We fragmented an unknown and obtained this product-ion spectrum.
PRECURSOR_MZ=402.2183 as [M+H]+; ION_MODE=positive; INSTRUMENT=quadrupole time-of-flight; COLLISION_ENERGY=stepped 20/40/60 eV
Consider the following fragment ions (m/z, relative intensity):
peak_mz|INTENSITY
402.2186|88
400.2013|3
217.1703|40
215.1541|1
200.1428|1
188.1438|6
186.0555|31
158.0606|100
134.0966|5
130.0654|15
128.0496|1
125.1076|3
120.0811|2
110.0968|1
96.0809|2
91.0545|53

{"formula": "C25H27N3O2", "groups": "amide; tertiary amine; benzene ring; pyridine; pyrrolidine", "smiles": "c1cccc2cc(CC(=O)N3CCC4(CCN(Cc5ccccc5)C4)C3)c(=O)[nH]c12", "name": "3-(2-{7-benzyl-2,7-diazaspiro[4.4]nonan-2-yl}-2-oxoethyl)-1,2-dihydroquinolin-2-one"}
